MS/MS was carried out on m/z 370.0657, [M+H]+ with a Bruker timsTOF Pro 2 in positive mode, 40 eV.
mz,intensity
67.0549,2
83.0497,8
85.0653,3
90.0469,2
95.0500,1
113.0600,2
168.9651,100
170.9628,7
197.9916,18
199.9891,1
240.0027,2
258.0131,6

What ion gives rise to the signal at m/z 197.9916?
C8H9BrN+
Neutral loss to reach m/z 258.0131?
C6H8O2
Give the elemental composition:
C16H20BrNO4
What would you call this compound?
3-{N-[(3-bromophenyl)methyl]-1-(5-methyloxolan-3-yl)formamido}propanoic acid
Annotated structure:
CC1CC(C(=O)N(CCC(=O)O)Cc2cccc(Br)c2)CO1
